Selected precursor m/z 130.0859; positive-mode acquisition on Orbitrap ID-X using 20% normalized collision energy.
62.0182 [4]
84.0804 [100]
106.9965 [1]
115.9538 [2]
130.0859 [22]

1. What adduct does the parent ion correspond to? [M+H]+
2. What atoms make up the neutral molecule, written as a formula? C6H11NO2
3. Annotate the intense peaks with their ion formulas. 84.0804 C5H10N+
4. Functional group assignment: carboxylic acid, secondary amine, pyrrolidine
5. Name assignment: 3-methylpyrrolidine-2-carboxylic acid
6. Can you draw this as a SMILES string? C1(C)CCNC1C(=O)O
